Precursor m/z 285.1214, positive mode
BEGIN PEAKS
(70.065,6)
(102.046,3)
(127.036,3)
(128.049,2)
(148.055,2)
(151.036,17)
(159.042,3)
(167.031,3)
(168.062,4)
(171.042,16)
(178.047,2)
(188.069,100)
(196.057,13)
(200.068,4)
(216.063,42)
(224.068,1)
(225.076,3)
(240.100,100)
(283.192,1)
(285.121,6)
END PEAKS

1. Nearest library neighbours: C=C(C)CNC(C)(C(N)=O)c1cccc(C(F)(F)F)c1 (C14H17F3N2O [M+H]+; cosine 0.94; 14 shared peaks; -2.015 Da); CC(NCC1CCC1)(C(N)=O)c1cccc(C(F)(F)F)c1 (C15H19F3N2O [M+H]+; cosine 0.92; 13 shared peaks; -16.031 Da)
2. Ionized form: [M+H]+
3. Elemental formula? C14H15F3N2O
4. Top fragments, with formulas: 240.100 C13H13F3N+; 216.063 C10H9F3NO+; 196.057 C10H8F2NO+; 188.069 C9H9F3N+; 171.042 C9H6F3+; 168.062 C9H8F2N+; 151.036 C9H5F2+; 70.065 C4H8N+
5. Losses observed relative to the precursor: CH3NO (formamide (or NH3 + CO)) to 240.100
6. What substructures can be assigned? amide, secondary amine, benzene ring, trifluoromethyl, alkyne
7. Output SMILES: CC#CCNC(C)(C(N)=O)c1cccc(C(F)(F)F)c1
8. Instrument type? Bruker timsTOF Pro 2
9. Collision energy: stepped 20/40/60 eV
10. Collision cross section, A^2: 165.0
